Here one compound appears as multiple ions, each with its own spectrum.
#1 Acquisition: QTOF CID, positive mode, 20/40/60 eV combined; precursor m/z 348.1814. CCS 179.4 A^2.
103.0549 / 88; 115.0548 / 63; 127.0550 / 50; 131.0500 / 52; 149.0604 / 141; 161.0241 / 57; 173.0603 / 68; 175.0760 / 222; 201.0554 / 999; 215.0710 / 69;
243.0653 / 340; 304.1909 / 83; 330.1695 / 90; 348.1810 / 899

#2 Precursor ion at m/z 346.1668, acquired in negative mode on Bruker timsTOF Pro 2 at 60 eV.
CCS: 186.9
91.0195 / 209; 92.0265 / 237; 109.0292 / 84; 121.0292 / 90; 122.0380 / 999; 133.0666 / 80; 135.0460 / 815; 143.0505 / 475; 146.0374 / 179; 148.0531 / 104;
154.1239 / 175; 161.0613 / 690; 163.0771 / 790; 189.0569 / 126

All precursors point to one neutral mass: 347.1741 from 348.1814 as [M+H]+; 347.1741 from 346.1668 as [M-H]-.
- What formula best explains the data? C19H25NO5
- Annotate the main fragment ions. from the [M+H]+ precursor, 330.1695 C19H24NO4+, 243.0653 C14H11O4+, 201.0554 C12H9O3+, 175.0760 C11H11O2+, 149.0604 C9H9O2+
- Best-matching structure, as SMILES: CC(C)(C)CN1C(=O)CCC(C(=O)O)C1c1cccc2c1OCCO2
